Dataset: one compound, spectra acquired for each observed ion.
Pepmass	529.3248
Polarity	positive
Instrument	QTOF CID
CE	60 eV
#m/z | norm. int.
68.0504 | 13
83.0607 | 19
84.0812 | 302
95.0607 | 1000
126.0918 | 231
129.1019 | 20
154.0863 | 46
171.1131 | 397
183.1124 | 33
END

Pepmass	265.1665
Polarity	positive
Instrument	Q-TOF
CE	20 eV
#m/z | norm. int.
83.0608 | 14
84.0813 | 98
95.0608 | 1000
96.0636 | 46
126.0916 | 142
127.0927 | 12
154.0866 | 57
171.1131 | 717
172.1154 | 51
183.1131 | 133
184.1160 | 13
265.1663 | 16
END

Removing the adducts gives 264.1588 from 529.3248 as [2M+H]+, 264.1592 from 265.1665 as [M+H]+.
1. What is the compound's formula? C13H20N4O2
2. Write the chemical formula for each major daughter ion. from the [2M+H]+ precursor, 171.1131 C8H15N2O2+, 154.0863 C8H12NO2+, 126.0918 C7H12NO+, 95.0607 C5H7N2+, 84.0812 C5H10N+
3. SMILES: CC(=O)N1CCC(C)(C(=O)NCc2c[nH]nc2C)C1
